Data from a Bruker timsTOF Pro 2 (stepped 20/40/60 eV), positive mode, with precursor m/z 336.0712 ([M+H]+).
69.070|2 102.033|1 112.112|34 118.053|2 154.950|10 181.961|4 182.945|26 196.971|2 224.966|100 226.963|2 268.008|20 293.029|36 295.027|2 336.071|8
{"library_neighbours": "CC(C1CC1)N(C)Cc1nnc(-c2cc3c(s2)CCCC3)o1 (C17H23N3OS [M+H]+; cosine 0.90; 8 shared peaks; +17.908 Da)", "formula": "C15H18BrN3O", "fragments": "293.029 C13H14BrN2O+; 268.008 C10H11BrN3O+; 224.966 C8H6BrN2O+; 154.950 C6H4Br+; 112.112 C7H14N+", "smiles": "CC(C1CC1)N(C)Cc1nnc(-c2ccccc2Br)o1", "name": "{[5-(2-bromophenyl)-1,3,4-oxadiazol-2-yl]methyl}(1-cyclopropylethyl)methylamine"}
